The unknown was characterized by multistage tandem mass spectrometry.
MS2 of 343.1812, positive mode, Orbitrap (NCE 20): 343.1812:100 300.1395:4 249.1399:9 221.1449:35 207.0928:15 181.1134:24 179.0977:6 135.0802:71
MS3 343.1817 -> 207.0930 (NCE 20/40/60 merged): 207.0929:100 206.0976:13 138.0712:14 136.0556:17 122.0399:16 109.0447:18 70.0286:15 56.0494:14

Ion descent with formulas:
C20H24FN2O2+ -(C9H12O)-> C11H12FN2O+
{"adduct": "[M+H]+", "formula": "C20H23FN2O2", "smiles": "CCC(Oc1ccccc1)C(=O)N1CCN(c2ccc(F)cc2)CC1"}
